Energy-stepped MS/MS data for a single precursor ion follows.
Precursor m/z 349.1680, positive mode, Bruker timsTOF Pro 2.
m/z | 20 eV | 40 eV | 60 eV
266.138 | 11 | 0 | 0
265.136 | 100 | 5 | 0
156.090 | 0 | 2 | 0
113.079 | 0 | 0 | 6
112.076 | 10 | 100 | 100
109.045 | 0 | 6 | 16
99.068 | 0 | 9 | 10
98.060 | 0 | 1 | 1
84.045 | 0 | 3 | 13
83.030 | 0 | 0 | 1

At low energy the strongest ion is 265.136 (C14H18FN2O2+), but at high energy 112.076 (C6H10NO+) outgrows it.
Which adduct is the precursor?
[M+H]+
Can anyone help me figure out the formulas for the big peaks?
265.136 C14H18FN2O2+; 112.076 C6H10NO+; 109.045 C7H6F+; 84.045 C4H6NO+
Determine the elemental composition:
C17H21FN4O3
Canonical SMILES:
Cc1noc(C2C(C)OCCN2CC(=O)NCc2ccc(F)cc2)n1
